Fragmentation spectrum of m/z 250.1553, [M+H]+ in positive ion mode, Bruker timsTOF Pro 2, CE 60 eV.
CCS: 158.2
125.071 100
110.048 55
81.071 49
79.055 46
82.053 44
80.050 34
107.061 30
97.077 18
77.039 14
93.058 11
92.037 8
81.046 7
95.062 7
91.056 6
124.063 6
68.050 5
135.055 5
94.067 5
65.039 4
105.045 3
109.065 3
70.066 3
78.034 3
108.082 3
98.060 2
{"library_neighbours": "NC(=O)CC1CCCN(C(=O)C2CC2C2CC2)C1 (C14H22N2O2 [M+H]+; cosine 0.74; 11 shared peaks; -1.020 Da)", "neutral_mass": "249.1477", "formula": "C13H19N3O2", "fragments": "125.071 C6H9N2O+; 110.048 C5H6N2O+; 107.061 C6H7N2+; 97.077 C5H9N2+; 82.053 C4H6N2+; 81.071 C6H9+; 80.050 C5H6N+; 79.055 C6H7+", "smiles": "Cn1cccc(NC(=O)C2CCCC(N)C2)c1=O"}
